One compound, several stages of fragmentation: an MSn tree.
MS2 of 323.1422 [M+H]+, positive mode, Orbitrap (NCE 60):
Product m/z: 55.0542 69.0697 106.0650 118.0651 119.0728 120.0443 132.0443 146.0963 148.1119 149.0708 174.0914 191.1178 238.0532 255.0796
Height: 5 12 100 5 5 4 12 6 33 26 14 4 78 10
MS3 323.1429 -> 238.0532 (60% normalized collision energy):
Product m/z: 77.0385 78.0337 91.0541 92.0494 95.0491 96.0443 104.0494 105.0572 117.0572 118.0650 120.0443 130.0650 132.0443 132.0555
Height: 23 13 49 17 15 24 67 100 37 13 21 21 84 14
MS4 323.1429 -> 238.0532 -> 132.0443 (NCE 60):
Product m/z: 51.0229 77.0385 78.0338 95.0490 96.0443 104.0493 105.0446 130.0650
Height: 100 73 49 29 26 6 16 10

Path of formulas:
C16H23N2O3S+ -(C5H11N)-> C11H12NO3S+ -(C3H6O2S)-> C8H6NO+
{"formula": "C16H22N2O3S", "smiles": "O=C(NC1CCCC1)c1ccc(N2CCCCS2(=O)=O)cc1"}
